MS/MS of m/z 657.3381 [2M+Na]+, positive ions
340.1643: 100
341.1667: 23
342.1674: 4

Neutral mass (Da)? 317.1739
Best-fit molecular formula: C17H23N3O3
Instrument: Bruker timsTOF Pro 2
Energy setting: 20 eV
CCS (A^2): 260.8
